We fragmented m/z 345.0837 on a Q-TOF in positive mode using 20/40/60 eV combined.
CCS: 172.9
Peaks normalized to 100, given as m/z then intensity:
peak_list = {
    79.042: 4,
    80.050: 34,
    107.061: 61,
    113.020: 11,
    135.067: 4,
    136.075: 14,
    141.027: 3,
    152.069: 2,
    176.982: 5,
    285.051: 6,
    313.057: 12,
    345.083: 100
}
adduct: [M+H]+
fragments: 313.057 C12H11F2N4O2S+, 176.982 C6H3F2O2S+, 113.020 C6H3F2+
formula: C13H14F2N4O3S
rdbe: 8
groups: methoxy, sulfonamide, benzene ring, pyrrolidine, aryl fluoride
smiles: COC1CN(S(=O)(=O)c2cccc(F)c2F)CC1c1c[nH]nn1
name: 4-[(3S,4S)-1-(2,3-difluorobenzenesulfonyl)-4-methoxypyrrolidin-3-yl]-1H-1,2,3-triazole
